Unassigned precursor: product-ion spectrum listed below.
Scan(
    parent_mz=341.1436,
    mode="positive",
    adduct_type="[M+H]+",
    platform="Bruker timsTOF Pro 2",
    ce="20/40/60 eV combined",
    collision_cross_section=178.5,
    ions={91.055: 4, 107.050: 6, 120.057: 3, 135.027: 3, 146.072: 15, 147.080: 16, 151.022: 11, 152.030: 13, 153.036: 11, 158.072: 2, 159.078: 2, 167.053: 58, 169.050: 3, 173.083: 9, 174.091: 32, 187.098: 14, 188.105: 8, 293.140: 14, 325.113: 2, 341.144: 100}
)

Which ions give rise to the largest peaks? 293.140 C17H17N4O+, 187.098 C10H11N4+, 173.083 C9H9N4+, 167.053 C9H11OS+, 153.036 C8H9OS+, 151.022 C8H7OS+, 146.072 C8H8N3+, 107.050 C7H7O+. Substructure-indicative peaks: 91.055 = benzyl/tropylium. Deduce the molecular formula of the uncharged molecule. C18H20N4OS. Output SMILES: COc1cc(CNc2cccc(-c3nncn3C)c2)ccc1SC. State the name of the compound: N-{[3-methoxy-4-(methylsulfanyl)phenyl]methyl}-3-(4-methyl-4H-1,2,4-triazol-3-yl)aniline.
